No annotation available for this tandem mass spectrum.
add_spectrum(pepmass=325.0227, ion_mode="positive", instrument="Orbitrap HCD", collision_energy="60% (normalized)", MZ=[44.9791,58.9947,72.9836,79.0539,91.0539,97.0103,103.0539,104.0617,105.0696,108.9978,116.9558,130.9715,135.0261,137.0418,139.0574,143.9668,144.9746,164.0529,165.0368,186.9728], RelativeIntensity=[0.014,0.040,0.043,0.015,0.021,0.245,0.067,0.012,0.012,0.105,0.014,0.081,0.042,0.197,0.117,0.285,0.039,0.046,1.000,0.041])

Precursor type [M+H]+; M(neutral) = 325.0227 - 1.0073 = 324.0154 Da.
Accurate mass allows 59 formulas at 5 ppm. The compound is C14H13ClN2OS2 (-1.1 ppm, 9 rings plus double bonds).
The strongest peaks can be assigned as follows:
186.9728 C6H4ClN2OS+, loss of C8H10S
165.0368 C9H9OS+, loss of C5H5ClN2S
164.0529 C9H10NS+, loss of C5H4ClNOS
143.9668 C5H3ClNS+, loss of C9H11NOS
139.0574 C8H11S+, loss of C6H3ClN2OS
137.0418 C8H9S+, loss of C6H5ClN2OS
135.0261 C8H7S+, loss of C6H7ClN2OS
108.9978 C5H3NS+, loss of C9H11ClNOS
97.0103 C5H5S+, loss of C9H9ClN2OS
Which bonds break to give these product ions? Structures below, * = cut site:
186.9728 *C(=O)NN=Cc1ccc(Cl)s1
165.0368 *C(=O)c1csc2c1CCCC2
143.9668 *N=Cc1ccc(Cl)s1
139.0574 *c1csc2c1CCCC2
Matched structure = N'-[(5-chloro-2-thienyl)methylene]-4,5,6,7-tetrahydro-1-benzothiophene-3-carbohydrazide, C14H13ClN2OS2, O=C(NN=Cc1ccc(Cl)s1)c1csc2c1CCCC2
